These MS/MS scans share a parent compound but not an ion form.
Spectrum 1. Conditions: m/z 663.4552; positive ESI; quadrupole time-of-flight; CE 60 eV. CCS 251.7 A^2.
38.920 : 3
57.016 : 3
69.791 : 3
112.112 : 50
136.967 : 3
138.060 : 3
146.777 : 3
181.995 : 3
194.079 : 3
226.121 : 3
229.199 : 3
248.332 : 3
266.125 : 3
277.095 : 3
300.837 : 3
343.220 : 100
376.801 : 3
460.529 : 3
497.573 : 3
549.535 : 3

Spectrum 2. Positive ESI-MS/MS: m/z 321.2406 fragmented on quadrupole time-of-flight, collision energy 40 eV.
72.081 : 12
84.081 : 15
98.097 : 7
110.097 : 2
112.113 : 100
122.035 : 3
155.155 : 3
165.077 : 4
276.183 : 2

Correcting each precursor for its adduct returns 320.2330 from 663.4552 as [2M+Na]+, 320.2333 from 321.2406 as [M+H]+.
Neutral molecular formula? C16H28N6O
Give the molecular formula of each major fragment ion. from the [2M+Na]+ precursor, 343.220 C16H28N6NaO+, 266.125 C14H17N3NaO+, 112.112 C7H14N+
Molecular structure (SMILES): c1ncc(C(=O)N(CCN(C)C)CC2CCCN2CC)c(N)n1
